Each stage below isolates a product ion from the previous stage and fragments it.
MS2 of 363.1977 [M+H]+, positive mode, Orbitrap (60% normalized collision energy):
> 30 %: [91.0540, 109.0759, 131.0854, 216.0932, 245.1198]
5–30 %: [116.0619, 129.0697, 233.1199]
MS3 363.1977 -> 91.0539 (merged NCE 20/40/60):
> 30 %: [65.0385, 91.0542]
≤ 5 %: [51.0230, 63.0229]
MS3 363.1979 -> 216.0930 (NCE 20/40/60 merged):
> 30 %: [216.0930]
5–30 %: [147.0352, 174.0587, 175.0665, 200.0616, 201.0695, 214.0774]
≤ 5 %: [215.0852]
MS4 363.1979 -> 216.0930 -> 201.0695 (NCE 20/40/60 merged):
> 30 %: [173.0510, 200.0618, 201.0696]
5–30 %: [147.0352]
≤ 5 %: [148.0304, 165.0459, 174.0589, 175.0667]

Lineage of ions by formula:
C22H24FN4+ -(C15H17FN4)-> C7H7+
C22H24FN4+ -(C10H13N)-> C12H11FN3+ -(CH3)-> C11H8FN3+
Formula: C22H23FN4
Class: Tetrahydroisoquinolines
Smiles: Cc1nc(Nc2ccc(F)cc2)nc(N2CCc3ccccc3C2C)c1C
Name: Revaprazan
